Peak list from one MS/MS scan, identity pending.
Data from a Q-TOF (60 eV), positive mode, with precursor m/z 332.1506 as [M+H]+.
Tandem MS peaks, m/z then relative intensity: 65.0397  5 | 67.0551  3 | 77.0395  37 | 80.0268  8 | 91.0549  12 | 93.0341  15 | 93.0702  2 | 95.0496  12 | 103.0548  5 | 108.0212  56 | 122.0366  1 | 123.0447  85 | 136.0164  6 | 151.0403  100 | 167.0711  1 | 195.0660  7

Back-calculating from [M+H]+, 332.1506 - 1.0073 yields a neutral mass of 331.1433 Da.
41 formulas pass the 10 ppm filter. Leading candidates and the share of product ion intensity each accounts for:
C15H22FNO6 +0.6 ppm, 100%
C11H21N7O3S +2.0 ppm, 100%
C16H18FN5O2 -3.4 ppm, 100%
C18H21NO5 +4.1 ppm, 100%
C15H25NO5S -6.1 ppm, 100%
Equal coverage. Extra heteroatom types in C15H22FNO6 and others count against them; C18H21NO5 stands (+4.1 ppm, RDBE 9).
Working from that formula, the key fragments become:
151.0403 C8H7O3+, loss of C10H15NO2
123.0447 C7H7O2+, loss of C11H15NO3
108.0212 C6H4O2+, loss of C12H18NO3
95.0496 C6H7O+, loss of C12H15NO4
93.0341 C6H5O+, loss of C12H17NO4
91.0549 C7H7+, loss of C11H15NO5
77.0395 C6H5+, loss of C12H17NO5; phenyl
These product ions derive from COc1ccc(C(=O)N2CCCC2c2ccco2)cc1OCCO, molecular formula C18H21NO5.
